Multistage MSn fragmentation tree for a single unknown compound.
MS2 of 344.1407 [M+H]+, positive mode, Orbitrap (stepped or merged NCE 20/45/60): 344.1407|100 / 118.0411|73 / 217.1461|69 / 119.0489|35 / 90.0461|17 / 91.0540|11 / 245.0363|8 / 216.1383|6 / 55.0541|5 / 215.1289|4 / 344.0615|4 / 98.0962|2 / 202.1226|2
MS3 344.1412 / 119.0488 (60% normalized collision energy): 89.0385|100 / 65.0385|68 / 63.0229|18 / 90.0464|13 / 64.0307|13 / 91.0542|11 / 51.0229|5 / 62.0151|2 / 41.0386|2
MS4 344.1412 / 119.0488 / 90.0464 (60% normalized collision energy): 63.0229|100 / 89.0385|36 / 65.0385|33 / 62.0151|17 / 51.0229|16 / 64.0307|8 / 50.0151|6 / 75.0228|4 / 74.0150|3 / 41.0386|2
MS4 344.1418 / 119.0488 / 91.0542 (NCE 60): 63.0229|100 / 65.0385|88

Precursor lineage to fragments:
C20H23ClNO2+, minus C12H16ClNO gives C8H7O+, minus CHO gives C7H6+
C20H23ClNO2+, minus C12H16ClNO gives C8H7O+, minus CO gives C7H7+
What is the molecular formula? C20H22ClNO2. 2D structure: c1c(COc2ccccc2Cl)cccc1C(=O)N1CCCCC1C.
